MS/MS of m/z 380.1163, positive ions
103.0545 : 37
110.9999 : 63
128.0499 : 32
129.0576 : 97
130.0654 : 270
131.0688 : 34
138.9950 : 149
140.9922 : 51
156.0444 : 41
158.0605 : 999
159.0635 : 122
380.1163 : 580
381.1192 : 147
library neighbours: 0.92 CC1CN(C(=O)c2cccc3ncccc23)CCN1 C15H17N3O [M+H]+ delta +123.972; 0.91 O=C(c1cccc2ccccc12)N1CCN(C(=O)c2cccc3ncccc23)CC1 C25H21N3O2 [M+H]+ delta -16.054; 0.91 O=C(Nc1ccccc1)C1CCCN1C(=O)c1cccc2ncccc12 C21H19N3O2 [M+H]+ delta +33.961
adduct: [M+H]+
neutral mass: 379.1088
formula: C21H18ClN3O2
precursor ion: C21H19ClN3O2+
rdbe: 14
smiles: O=C(c1ccc(Cl)cc1)N1CCN(C(=O)c2cccc3ncccc23)CC1
name: 5-[4-(4-chlorobenzoyl)piperazine-1-carbonyl]quinoline
instrument: Bruker timsTOF Pro 2
collision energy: 20/40/60 eV combined
ccs: 193.3
